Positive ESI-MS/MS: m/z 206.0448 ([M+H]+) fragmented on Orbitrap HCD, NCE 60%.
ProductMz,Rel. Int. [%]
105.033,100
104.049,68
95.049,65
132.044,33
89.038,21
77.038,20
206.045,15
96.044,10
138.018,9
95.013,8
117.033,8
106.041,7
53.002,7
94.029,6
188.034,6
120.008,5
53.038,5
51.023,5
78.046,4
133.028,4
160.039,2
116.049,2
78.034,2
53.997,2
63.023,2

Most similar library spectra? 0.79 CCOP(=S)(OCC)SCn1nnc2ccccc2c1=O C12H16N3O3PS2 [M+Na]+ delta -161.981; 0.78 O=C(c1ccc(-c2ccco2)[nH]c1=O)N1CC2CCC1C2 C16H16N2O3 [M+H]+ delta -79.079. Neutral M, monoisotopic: 205.0375. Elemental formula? C10H7NO4. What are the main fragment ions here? 188.034 C10H6NO3+; 138.018 C6H4NO3+; 132.044 C8H6NO+; 120.008 C6H2NO2+; 96.044 C5H6NO+; 94.029 C5H4NO+; 51.023 C4H3+. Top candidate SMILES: O=C(O)c1ccc(-c2ccco2)[nH]c1=O.
